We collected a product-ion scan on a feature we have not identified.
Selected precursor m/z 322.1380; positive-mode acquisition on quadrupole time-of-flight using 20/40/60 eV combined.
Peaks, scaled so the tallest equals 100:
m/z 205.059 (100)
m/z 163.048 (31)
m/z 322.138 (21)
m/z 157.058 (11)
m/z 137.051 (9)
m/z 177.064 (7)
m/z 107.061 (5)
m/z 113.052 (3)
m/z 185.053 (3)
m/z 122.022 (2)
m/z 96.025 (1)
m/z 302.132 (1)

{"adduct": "[M+H]+", "formula": "C13H18F3N3O3", "groups": "carboxylic acid; amide; imidazole; trifluoromethyl", "smiles": "N(C(=O)CC(c1nccn1C)C(F)(F)F)C(CCC)C(=O)O"}
